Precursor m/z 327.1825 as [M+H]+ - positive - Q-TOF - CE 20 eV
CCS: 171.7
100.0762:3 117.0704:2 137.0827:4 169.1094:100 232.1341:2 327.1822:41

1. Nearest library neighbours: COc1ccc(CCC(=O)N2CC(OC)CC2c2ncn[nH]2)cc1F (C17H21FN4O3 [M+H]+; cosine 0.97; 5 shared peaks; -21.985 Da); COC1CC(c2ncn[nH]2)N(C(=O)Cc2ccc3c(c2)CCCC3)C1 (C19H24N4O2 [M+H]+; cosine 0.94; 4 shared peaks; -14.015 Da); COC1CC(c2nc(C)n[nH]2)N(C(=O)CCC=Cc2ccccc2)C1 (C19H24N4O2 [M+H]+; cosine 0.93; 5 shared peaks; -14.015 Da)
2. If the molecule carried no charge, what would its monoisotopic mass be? 326.1743
3. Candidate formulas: C16H27N2O3P (-2.2 ppm), C18H22N4O2 (+2.9 ppm), C14H28ClFN2O3 (-6.2 ppm), C23H22N2 (-9.4 ppm); 32 CHNOPSFCl formulas within 10 ppm
4. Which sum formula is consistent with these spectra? C18H22N4O2
5. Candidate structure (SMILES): COC1CC(c2ncn[nH]2)N(C(=O)CCC=Cc2ccccc2)C1
